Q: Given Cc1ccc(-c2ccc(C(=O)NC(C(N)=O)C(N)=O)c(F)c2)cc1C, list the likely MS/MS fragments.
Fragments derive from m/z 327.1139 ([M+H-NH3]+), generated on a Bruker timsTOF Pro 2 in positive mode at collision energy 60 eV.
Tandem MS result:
Ion m/z,I(rel) (%)
184.069,100
183.061,60
227.087,16
211.092,10
179.086,7
199.091,6
166.077,6
196.069,5
165.070,5
197.076,4
178.078,4
238.102,3
CCS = 179.2
